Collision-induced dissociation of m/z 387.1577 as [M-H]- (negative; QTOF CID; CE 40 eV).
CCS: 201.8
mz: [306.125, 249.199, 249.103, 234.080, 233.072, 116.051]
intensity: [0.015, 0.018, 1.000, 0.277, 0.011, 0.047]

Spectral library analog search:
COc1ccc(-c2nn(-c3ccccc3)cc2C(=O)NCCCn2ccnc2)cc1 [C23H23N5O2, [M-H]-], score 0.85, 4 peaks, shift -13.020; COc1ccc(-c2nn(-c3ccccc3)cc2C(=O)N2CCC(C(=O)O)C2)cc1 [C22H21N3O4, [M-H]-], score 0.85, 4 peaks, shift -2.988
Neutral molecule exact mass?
388.1648
Formulas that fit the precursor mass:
C21H20N6O2 (+0.5 ppm), C23H26F2OS (-5.8 ppm), C12H23F3N6O5 (-8.3 ppm), C10H26ClFN10OS (-8.9 ppm), C13H29FN4O4S2 (+9.1 ppm); 108 CHNOPSFCl formulas within 10 ppm
Molecular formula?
C21H20N6O2
Proposed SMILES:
COc1ccc(-c2nn(-c3ccccc3)cc2C(=O)N(C)Cc2nnc[nH]2)cc1
